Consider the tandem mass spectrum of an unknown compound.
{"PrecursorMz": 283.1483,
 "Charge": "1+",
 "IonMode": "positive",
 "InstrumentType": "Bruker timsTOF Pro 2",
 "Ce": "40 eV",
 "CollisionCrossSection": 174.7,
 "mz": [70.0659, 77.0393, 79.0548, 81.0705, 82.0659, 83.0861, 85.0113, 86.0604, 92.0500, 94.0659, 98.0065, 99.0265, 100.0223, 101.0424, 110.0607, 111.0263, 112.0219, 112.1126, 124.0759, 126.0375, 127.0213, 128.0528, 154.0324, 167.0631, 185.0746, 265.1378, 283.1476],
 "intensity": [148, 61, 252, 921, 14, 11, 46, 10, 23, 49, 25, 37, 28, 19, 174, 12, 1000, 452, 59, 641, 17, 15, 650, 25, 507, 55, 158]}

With [M+H]+ as the ion type, we get M = 283.1483 - 1.0073 = 282.1410.
22 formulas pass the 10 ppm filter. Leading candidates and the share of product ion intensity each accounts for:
C14H22N2O2S +2.9 ppm, 100%
C7H19FN8OS +8.4 ppm, 86%
C9H20F2N6S -9.9 ppm, 80%
Most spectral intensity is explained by C14H22N2O2S; it sits at +2.9 ppm with RDBE 5.
Reading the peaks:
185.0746 C8H13N2OS+, loss of C6H10O
154.0324 C7H8NOS+, loss of C7H15NO
126.0375 C6H8NS+, loss of C8H15NO2
112.0219 C5H6NS+, loss of C9H17NO2
81.0705 C6H9+, loss of C8H14N2O2S
Pieces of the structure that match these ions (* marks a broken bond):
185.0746 *N(C)C(=O)CCc1scnc1C
154.0324 *C(=O)CCc1scnc1C
126.0375 *CCc1scnc1C
112.0219 *Cc1scnc1C
Record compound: N-methyl-3-(4-methyl-1,3-thiazol-5-yl)-N-[(1r,4r)-4-hydroxycyclohexyl]propanamide [C14H22N2O2S] Cc1ncsc1CCC(=O)N(C)C1CCC(O)CC1
